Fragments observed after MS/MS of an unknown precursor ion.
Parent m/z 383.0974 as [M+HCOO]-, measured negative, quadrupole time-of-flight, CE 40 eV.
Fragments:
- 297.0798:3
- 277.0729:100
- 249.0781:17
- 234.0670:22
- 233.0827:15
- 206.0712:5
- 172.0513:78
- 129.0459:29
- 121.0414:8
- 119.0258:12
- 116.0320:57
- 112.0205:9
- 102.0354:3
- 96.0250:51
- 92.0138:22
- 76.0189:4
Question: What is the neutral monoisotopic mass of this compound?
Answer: 338.0991
Question: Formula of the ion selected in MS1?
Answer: C16H14F3N4O4-
Question: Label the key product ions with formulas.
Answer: 277.0729 C15H9N4O2-; 234.0670 C14H8N3O-; 172.0513 C9H6N3O-; 129.0459 C8H5N2-; 116.0320 C5H4F2N-
Question: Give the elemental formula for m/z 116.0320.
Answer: C5H4F2N-
Question: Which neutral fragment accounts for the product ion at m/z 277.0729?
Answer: CH5F3O2
Question: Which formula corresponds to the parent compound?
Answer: C15H13F3N4O2
Question: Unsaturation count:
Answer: 10
Question: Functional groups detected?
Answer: amide; benzene ring; pyrrolidine; trifluoromethyl
Question: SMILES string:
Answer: NC(=O)C1CN(C(=O)c2cnc3ccccc3n2)CC1C(F)(F)F
